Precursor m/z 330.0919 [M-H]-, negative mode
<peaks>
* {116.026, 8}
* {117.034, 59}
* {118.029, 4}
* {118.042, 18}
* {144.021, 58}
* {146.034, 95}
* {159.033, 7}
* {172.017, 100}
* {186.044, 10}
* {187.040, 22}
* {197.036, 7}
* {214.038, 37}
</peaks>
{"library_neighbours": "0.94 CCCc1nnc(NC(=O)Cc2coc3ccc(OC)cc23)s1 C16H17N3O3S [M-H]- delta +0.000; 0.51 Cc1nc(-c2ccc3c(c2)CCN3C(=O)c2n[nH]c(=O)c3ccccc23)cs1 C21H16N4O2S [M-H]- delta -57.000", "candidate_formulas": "C16H17N3O3S (+0.3 ppm), C15H19ClFNO4 (+1.5 ppm), C14H19FNO5P (+2.1 ppm), C14H22NO4PS (-4.6 ppm); 66 CHNOPSFCl formulas within 10 ppm", "formula": "C16H17N3O3S", "rdbe": "10", "smiles": "COc1ccc2occ(CC(=O)Nc3nnc(C(C)C)s3)c2c1", "name": "2-(5-methoxy-1-benzofuran-3-yl)-N-[5-(propan-2-yl)-1,3,4-thiadiazol-2-yl]acetamide", "instrument": "Bruker timsTOF Pro 2", "collision_energy": "60 eV", "ccs": "179.2"}
